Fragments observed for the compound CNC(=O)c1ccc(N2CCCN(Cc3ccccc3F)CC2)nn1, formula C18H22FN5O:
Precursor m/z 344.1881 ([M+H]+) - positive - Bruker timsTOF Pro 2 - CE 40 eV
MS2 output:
m/z = 108.056, RelativeIntensity = 6
m/z = 109.045, RelativeIntensity = 77
m/z = 134.072, RelativeIntensity = 2
m/z = 136.087, RelativeIntensity = 26
m/z = 164.087, RelativeIntensity = 4
m/z = 165.077, RelativeIntensity = 22
m/z = 166.103, RelativeIntensity = 8
m/z = 179.092, RelativeIntensity = 3
m/z = 191.094, RelativeIntensity = 3
m/z = 193.109, RelativeIntensity = 100
m/z = 219.125, RelativeIntensity = 13
m/z = 221.140, RelativeIntensity = 3
CCS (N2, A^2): 178.0
